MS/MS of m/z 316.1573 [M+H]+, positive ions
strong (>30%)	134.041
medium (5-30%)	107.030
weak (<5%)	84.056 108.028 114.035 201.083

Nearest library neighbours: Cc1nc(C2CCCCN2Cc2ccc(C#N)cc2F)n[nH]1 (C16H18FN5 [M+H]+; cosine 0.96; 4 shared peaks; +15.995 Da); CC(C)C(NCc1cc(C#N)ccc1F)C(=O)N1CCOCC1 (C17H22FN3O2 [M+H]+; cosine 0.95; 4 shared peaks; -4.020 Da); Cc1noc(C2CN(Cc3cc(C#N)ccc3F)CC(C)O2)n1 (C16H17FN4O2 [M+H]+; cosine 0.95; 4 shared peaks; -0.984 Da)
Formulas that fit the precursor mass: C16H18FN5O (+1.5 ppm), C12H26FNO5S (-4.9 ppm), C19H17N5 (+5.2 ppm), C15H22FNO5 (+5.8 ppm), C11H25NO9 (-9.2 ppm); 33 CHNOPSFCl formulas within 10 ppm
Q: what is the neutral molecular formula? C16H18FN5O
Write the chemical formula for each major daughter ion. 134.041 C8H5FN+, 107.030 C7H4F+
Compound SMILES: COC1CC(c2nc(C)n[nH]2)N(Cc2ccc(C#N)c(F)c2)C1
Instrument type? Bruker timsTOF Pro 2
CE: 60 eV
CCS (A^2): 175.3
